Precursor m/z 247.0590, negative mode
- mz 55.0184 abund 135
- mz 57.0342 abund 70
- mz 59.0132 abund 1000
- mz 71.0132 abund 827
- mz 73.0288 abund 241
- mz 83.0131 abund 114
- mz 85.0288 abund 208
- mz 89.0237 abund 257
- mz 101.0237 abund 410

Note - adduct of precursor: [M+Cl]-. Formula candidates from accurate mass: C7H16O7 (0.0 ppm), C8H15ClF2N2 (+2.0 ppm). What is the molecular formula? C7H16O7. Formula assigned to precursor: C7H16ClO7-. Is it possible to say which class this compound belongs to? Organic oxygen compounds > Organooxygen compounds. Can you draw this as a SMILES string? OCC(O)C(O)C(O)C(O)C(O)CO. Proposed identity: Perseitol. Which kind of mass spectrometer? Orbitrap ID-X. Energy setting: NCE 60%.
